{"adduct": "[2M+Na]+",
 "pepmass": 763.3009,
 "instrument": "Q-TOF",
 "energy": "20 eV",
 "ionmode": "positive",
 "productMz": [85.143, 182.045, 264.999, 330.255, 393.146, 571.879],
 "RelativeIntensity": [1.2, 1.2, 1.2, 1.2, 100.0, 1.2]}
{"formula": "C17H26N2O5S", "fragments": "393.146 C17H26N2NaO5S+", "rdbe": "6", "smiles": "CC(C)CNS(=O)(=O)c1ccc(C(=O)N2CCC(CO)C(O)C2)cc1"}
